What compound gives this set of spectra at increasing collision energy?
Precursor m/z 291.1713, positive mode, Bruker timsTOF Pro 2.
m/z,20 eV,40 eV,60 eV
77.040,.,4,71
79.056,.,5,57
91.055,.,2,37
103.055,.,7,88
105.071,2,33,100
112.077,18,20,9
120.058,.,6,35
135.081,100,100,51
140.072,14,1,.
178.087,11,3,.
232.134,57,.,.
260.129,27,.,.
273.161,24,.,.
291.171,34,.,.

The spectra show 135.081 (C9H11O+) as the strongest signal at low energy, with 105.071 (C8H9+) taking its place at high energy.
adduct	[M+H]+
formula	C16H22N2O3
smiles	CNC(=O)C1(C(=O)NCCc2ccc(OC)cc2)CCC1
